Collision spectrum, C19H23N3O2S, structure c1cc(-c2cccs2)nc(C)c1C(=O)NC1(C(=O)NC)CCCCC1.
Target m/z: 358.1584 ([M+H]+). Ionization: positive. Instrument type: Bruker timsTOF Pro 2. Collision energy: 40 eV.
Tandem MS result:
202.033 | 100;
299.122 | 32;
174.038 | 12;
98.097 | 8;
204.029 | 5;
301.120 | 3
CCS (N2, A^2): 192.2
